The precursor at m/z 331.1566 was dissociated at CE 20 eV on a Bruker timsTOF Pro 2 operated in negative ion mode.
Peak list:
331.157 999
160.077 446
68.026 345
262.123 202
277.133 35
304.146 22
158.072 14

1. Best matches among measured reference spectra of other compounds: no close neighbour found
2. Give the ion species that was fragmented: [M-H]-
3. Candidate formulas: C20H20N4O (+0.5 ppm), C16H25FO6 (+1.1 ppm), C14H25ClF4N2 (-1.1 ppm), C13H26F2O7 (-2.4 ppm), C15H20F4N4 (+4.4 ppm); 43 CHNOPSFCl formulas within 10 ppm
4. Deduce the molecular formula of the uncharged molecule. C20H20N4O
5. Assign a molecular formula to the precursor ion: C20H19N4O-
6. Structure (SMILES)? O=C(NCc1ccccc1Cn1cncn1)C1CC1c1ccccc1
